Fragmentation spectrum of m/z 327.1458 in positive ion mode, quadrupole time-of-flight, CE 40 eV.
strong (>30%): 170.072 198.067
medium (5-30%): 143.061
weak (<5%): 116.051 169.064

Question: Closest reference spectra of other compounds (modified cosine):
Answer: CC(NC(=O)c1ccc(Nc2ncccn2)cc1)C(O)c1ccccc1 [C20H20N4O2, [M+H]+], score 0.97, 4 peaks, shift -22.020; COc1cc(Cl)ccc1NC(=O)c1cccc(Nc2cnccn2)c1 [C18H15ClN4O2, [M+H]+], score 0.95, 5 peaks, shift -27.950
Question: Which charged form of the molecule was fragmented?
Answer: [M+H]+
Question: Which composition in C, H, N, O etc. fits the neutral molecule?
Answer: C17H18N4O3
Question: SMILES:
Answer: O=C(O)C1CCCN(C(=O)c2cccc(Nc3cnccn3)c2)C1
